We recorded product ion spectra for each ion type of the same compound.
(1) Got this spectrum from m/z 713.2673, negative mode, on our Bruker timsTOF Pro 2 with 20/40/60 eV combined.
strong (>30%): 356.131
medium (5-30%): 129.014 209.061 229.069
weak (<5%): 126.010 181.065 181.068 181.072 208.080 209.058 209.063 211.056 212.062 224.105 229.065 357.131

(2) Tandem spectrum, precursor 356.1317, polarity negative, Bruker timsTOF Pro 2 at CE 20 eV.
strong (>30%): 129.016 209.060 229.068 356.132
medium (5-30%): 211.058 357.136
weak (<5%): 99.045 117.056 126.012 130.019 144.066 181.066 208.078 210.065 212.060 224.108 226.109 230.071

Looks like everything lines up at 357.1373 from 713.2673 as [2M-H]-; 357.1390 from 356.1317 as [M-H]- neutral.
1. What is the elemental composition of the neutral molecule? C17H21F2NO5
2. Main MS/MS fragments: from the [2M-H]- precursor, 356.131 C17H20F2NO5-
3. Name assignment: 2-{4-[2-(2,4-difluorophenoxy)-3-methylbutanoyl]morpholin-2-yl}acetic acid
4. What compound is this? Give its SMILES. CC(C)C(Oc1ccc(F)cc1F)C(=O)N1CCOC(CC(=O)O)C1
